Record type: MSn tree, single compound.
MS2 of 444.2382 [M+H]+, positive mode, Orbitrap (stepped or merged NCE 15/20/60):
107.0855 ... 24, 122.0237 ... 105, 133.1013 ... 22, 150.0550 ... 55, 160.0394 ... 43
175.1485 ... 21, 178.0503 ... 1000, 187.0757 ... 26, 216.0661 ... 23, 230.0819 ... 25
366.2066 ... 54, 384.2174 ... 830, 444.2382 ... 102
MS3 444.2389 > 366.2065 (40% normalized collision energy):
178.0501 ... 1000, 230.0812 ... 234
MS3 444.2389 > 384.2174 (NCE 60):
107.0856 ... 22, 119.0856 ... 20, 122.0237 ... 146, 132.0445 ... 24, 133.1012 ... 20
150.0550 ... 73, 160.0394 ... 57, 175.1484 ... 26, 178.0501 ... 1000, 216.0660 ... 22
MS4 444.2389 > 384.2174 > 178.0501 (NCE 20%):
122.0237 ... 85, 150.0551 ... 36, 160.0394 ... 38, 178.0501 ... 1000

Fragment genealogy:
C25H34NO6+ -(C2H6O3)-> C23H28NO3+
C25H34NO6+ -(C2H4O2)-> C23H30NO4+ -(C14H22O)-> C9H8NO3+
What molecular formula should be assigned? C25H33NO6. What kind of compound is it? Isoindoles and derivatives / Isoindoles. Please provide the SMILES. CC(=O)OC1CC2(C)C(CCC(C)C23Cc2c(O)cc4c(c2O3)CNC4=O)C(C)(C)C1O. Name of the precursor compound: Stachyin A.
